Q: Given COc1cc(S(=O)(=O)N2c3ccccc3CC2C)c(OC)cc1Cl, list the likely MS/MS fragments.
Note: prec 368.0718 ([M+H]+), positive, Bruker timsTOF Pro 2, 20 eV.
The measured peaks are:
133.089  100; 118.066  11; 132.082  5; 196.044  2; 148.076  2; 368.072  2
CCS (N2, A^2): 177.1
